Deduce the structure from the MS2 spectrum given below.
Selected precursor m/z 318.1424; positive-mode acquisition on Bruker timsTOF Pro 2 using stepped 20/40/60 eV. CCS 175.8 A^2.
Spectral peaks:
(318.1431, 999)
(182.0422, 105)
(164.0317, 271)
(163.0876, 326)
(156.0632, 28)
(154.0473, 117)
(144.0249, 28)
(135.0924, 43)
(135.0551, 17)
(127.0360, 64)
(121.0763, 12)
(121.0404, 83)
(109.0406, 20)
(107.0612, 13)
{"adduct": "[M+H]+", "precursor_ion": "C17H18F2N3O+", "formula": "C17H17F2N3O", "groups": "amide; benzene ring; pyrazole; aryl fluoride", "smiles": "CC1CCn2ncc(C(=O)N3CCc4cc(F)c(F)cc43)c2C1"}
